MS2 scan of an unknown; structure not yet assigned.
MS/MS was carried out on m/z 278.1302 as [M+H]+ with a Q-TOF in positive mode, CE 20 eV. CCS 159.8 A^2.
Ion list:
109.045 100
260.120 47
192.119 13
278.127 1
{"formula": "C14H16FN3O2", "smiles": "CC(C)(C)c1c(C(=O)O)nnn1Cc1ccccc1F", "name": "5-tert-butyl-1-[(2-fluorophenyl)methyl]-1H-1,2,3-triazole-4-carboxylic acid"}
